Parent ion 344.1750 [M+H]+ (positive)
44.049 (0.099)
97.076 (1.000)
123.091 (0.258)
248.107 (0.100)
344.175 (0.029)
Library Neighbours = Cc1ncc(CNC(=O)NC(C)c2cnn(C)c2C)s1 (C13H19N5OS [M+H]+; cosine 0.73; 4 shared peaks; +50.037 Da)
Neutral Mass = 343.1678
Candidate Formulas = C14H25N5O3S (-0.3 ppm), C13H27ClFN3O4 (+0.9 ppm), C11H23F2N5O5 (+2.9 ppm); 21 CHNOPSFCl formulas within 5 ppm
Formula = C14H25N5O3S
Precursor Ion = C14H26N5O3S+
Fragments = 248.107 C9H18N3O3S+, 123.091 C7H11N2+, 97.076 C5H9N2+
Smiles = Cc1c(C(C)NC(=O)NC2CCN(S(C)(=O)=O)CC2)cnn1C
Instrument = Orbitrap ID-X
Collision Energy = NCE 15%
